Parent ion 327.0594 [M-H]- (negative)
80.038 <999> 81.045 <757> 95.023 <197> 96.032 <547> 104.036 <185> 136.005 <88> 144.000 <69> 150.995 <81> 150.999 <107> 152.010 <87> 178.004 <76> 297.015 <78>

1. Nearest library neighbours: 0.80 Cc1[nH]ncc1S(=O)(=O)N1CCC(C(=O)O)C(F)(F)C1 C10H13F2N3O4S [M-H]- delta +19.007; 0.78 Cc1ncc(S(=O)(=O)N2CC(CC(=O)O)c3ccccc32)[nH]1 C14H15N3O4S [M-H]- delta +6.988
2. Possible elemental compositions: C11H15ClF6O2 (+0.6 ppm), C12H16N4O3S2 (+0.9 ppm), C16H15ClF2O3 (-3.4 ppm), C12H19ClF2N2S2 (+6.3 ppm); 92 CHNOPSFCl formulas within 10 ppm
3. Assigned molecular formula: C12H16N4O3S2
4. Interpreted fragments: 297.015 C10H9N4O3S2-, 81.045 C4H5N2-, 80.038 C4H4N2-
5. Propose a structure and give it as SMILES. N(c1cccc(NS(=O)(=O)c2cnc(C)[nH]2)c1)=S(C)(C)=O
6. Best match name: N-(3-{[dimethyl(oxo)-lambda6-sulfanylidene]amino}phenyl)-2-methyl-1H-imidazole-5-sulfonamide
7. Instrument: Bruker timsTOF Pro 2
8. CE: 60 eV
9. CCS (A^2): 184.3
